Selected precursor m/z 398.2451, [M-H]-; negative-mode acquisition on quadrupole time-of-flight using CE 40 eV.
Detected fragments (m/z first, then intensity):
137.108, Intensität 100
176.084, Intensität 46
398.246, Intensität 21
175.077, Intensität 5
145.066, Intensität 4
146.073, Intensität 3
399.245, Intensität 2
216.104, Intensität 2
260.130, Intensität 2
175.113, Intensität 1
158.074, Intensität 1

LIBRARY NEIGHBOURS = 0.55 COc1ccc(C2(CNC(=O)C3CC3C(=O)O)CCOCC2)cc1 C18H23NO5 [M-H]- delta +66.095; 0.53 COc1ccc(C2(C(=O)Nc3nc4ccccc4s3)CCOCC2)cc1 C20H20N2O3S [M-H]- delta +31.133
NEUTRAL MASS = 399.2522
FORMULA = C23H33N3O3
PRECURSOR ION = C23H32N3O3-
FRAGMENTS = 176.084 C9H10N3O-, 175.077 C11H11O2-, 146.073 C8H8N3-, 145.066 C10H9O-, 137.108 C8H13N2-
SMILES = CCOc1ccc(C2(CNC(=O)c3cc(C(C)(C)C)nn3C)CCOCC2)cc1
